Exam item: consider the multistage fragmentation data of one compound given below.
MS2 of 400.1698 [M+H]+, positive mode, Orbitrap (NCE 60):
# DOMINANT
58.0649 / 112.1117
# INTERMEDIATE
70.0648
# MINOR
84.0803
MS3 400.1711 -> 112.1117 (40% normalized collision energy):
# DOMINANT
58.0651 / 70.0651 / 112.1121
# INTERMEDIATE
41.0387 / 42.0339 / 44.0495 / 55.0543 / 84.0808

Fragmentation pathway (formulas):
C18H27FN3O4S+ -(C11H13FN2O4S)-> C7H14N+
Proposed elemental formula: C18H26FN3O4S. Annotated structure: CN1CCCCC1CN1CCN(S(=O)(=O)c2cc(F)cc(C(=O)O)c2)CC1. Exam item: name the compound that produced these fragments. 3-fluoro-5-({4-[(1-methylpiperidin-2-yl)methyl]piperazin-1-yl}sulfonyl)benzoic acid.
